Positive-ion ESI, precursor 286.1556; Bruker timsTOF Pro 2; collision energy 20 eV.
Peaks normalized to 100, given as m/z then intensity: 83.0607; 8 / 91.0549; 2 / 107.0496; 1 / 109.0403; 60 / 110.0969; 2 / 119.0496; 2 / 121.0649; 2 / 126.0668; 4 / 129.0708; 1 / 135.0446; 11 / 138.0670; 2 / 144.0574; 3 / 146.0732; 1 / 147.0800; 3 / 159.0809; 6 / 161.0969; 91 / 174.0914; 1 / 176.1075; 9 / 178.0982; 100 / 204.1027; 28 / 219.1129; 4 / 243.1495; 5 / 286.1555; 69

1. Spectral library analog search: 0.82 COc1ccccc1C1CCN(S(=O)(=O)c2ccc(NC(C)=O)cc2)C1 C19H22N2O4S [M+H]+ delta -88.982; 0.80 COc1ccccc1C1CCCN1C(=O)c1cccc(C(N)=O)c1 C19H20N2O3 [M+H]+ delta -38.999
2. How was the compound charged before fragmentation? [M+H]+
3. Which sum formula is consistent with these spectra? C16H19N3O2
4. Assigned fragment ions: 178.0982 C9H12N3O+, 161.0969 C11H13O+, 109.0403 C5H5N2O+
5. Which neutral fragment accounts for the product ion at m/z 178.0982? C7H8O
6. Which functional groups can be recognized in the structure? methoxy; benzene ring; pyrrolidine
7. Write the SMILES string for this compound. n1oc(N2CCCC2c2ccc(OC)cc2)nc1C1CC1
8. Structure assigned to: 3-cyclopropyl-5-[2-(4-methoxyphenyl)pyrrolidin-1-yl]-1,2,4-oxadiazole
